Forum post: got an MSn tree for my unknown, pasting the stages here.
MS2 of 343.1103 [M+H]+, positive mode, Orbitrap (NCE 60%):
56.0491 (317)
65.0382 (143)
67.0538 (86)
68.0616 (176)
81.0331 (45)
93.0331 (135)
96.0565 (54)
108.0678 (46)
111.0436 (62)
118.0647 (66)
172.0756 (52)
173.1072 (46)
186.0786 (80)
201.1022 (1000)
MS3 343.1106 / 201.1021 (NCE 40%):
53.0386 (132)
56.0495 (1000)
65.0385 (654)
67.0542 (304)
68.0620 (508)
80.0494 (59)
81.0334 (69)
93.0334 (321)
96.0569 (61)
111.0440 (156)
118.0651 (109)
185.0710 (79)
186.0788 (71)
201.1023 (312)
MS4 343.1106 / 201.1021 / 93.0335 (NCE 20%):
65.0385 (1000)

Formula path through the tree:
C18H19N2O3S+, minus C6H6O2S gives C12H13N2O+
Question: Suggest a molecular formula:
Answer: C18H18N2O3S
Question: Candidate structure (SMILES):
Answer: c1(-n2c(=O)c(CS(=O)(=O)c3ccccc3)c(C)n2C)ccccc1
